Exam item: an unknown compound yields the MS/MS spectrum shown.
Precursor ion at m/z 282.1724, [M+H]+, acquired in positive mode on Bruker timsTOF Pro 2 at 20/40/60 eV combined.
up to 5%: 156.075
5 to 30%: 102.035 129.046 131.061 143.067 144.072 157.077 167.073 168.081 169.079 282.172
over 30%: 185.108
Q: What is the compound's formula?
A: C16H19N5
Q: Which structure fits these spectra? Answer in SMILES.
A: N#Cc1ccccc1N1CCCC(NCc2cc[nH]n2)C1
